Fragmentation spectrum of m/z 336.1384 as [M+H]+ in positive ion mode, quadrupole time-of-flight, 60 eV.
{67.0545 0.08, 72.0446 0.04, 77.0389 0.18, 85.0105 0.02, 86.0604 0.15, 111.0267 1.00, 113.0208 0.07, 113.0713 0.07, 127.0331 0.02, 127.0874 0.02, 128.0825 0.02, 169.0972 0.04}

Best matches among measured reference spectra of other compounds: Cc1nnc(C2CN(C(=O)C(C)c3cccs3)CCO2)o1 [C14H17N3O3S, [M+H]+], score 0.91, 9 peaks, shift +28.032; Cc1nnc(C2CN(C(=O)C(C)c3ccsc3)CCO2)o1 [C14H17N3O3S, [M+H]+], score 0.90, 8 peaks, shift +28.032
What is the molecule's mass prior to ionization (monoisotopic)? 335.1304
Predicted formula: C16H21N3O3S
Best-matching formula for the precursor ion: C16H22N3O3S+
Assign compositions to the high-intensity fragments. 169.0972 C8H13N2O2+; 113.0713 C5H9N2O+; 111.0267 C6H7S+; 86.0604 C4H8NO+; 72.0446 C3H6NO+
Compute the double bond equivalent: 8
Give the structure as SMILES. CC(C)c1nnc(C2CN(C(=O)C(C)c3ccsc3)CCO2)o1
